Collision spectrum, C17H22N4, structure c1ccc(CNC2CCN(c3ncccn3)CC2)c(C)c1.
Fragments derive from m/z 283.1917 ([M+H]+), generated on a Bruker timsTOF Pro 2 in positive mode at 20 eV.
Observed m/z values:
283.192 → 41
162.103 → 100
134.072 → 4
122.072 → 11
108.056 → 16
105.070 → 84
Ion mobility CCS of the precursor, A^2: 167.8
